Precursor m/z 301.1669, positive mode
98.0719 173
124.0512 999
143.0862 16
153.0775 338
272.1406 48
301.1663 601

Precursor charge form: [M+H]+. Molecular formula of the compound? C16H20N4O2. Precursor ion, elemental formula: C16H21N4O2+. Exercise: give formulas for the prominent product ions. 153.0775 C6H9N4O+; 124.0512 C5H6N3O+; 98.0719 C4H8N3+. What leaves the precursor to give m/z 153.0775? C10H12O. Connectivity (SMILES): c1nn(C)c(N)c1C(=O)NCC1CCOC1c1ccccc1. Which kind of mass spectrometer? Bruker timsTOF Pro 2. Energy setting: 20 eV. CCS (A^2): 173.1.
